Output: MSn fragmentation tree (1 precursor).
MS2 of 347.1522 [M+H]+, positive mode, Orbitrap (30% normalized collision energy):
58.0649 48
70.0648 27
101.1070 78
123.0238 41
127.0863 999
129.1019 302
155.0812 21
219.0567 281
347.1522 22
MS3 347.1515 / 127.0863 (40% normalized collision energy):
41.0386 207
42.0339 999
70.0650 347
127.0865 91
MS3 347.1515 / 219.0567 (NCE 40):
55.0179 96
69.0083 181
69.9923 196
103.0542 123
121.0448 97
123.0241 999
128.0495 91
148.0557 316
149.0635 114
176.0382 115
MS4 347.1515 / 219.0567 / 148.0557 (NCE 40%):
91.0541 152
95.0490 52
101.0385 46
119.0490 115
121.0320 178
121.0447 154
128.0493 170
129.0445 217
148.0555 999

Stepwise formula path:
C17H20FN4O3+, minus C11H9FN2O2 gives C6H11N2O+
C17H20FN4O3+, minus C6H12N2O gives C11H8FN2O2+, minus C2HNO2 gives C9H7FN+
- Formula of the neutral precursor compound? C17H19FN4O3
- Write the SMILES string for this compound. Cc1c(NC(=O)N2CC(=O)N(C)C(C)C2)noc1-c1ccccc1F
